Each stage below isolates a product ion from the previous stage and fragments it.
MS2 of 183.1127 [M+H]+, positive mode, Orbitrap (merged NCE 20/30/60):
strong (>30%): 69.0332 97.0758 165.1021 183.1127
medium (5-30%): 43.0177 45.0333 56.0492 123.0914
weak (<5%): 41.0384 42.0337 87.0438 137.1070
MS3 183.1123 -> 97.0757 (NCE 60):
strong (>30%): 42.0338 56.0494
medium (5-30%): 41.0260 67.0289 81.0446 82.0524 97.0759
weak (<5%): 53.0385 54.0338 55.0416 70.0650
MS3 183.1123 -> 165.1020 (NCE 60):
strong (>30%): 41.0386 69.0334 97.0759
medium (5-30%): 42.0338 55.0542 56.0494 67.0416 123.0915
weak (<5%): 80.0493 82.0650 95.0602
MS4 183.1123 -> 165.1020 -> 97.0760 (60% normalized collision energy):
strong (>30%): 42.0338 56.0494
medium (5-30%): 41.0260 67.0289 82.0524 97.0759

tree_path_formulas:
C9H15N2O2+ -(C4H6O2)-> C5H9N2+
C9H15N2O2+ -(H2O)-> C9H13N2O+ -(C4H4O)-> C5H9N2+
1. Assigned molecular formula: C9H14N2O2
2. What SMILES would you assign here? Cc1cc(C)n(C(C)CC(=O)O)n1
